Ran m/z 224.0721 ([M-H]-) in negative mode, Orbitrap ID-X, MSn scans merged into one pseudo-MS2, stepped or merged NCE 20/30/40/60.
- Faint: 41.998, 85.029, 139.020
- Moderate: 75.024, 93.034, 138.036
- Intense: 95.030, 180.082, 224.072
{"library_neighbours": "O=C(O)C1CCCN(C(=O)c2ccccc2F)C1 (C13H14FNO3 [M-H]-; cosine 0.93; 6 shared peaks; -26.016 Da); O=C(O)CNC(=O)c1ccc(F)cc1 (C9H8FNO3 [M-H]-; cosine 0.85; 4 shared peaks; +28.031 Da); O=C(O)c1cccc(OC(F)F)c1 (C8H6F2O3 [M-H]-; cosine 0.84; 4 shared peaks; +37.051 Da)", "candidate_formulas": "C6H13ClFN5O (+0.5 ppm), C5H13FN5O2P (+1.3 ppm), C14H11NO2 (+1.8 ppm), C9H14F3NS (-2.3 ppm), C11H12FNO3 (-3.3 ppm); 8 CHNOPSFCl formulas within 5 ppm", "formula": "C11H12FNO3", "neutral_losses": "CO2 (carbon dioxide) to 180.082", "diagnostic_ions": "41.998 = cyanate", "smiles": "O=C(NC(C)(C)C(=O)O)c1ccc(F)cc1"}
